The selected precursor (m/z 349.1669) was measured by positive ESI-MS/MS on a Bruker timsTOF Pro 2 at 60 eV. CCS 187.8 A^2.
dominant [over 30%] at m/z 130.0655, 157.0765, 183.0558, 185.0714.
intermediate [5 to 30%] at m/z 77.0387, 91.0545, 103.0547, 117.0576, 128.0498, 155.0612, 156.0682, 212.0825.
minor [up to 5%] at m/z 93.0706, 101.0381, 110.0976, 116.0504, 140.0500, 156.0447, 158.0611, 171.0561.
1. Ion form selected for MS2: [M+H]+
2. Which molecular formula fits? C20H20N4O2
3. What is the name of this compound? 5-(2-{8-azabicyclo[3.2.1]oct-2-en-8-yl}-2-oxoethyl)-1-phenyl-1H,4H,5H,6H-pyrrolo[3,4-c]pyrazol-4-one
4. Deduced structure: O=C1c2cnn(-c3ccccc3)c2CN1CC(=O)N1C2C=CCC1CC2
